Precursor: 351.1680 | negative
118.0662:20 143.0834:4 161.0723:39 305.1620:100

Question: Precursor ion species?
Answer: [M+HCOO]-
Question: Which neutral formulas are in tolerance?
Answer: C12H23FN4O4 (-1.8 ppm), C15H22N4O3 (+2.0 ppm), C14H27ClN2O3 (-4.0 ppm), C15H22F4N2 (-6.9 ppm); 16 CHNOPSFCl formulas within 10 ppm
Question: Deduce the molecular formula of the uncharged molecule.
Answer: C15H22N4O3
Question: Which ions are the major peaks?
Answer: 305.1620 C15H21N4O3-; 161.0723 C9H9N2O-; 118.0662 C8H8N-
Question: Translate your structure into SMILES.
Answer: CC(NC(=O)NCC1CCCO1)c1ccc(NC(N)=O)cc1
Question: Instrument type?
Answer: Bruker timsTOF Pro 2
Question: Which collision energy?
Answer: 20/40/60 eV combined
Question: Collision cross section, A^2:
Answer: 183.6
